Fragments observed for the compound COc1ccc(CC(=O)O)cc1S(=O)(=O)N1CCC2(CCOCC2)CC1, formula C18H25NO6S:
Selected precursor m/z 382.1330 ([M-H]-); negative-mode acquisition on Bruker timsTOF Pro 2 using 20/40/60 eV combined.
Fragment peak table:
major, over 30%	323.1186 [C16H21NO4S-]; 168.9986
moderate, 5 to 30%	338.1392 [C17H24NO4S-]; 105.0331 [C7H5O-]; 218.0834; 168.9945; 105.0378
